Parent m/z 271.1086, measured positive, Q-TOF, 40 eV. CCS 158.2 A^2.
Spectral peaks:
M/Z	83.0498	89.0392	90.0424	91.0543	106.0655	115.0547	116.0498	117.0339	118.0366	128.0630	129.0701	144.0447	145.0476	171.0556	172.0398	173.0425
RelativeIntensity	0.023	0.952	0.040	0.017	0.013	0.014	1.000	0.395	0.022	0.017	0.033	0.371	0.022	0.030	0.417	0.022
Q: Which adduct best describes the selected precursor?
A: [M+H]+
Q: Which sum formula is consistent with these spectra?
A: C15H14N2O3
Q: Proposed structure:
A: O=C(c1ocnc1-c1ccccc1)N1C2COCC1C2
